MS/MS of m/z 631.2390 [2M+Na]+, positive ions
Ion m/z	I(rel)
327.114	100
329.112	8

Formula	C16H20N2O2S
Precursor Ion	C32H40N4NaO4S2+
Instrument	Bruker timsTOF Pro 2
Collision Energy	20/40/60 eV combined
Ccs	262.9
